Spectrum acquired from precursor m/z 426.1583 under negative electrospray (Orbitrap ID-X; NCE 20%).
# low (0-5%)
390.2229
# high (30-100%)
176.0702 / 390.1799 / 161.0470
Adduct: [M+Cl]-
Formula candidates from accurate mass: C13H31F2N5O2S2 (+0.4 ppm), C23H25N3O3 (-1.8 ppm), C16H30F4NO3P (-2.7 ppm); 38 CHNOPSFCl formulas within 5 ppm
Which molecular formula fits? C23H25N3O3
What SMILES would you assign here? CCC1=Nc2ccccc2N=C(NC(=O)C2CC2)C1c1ccc(OC)c(OC)c1
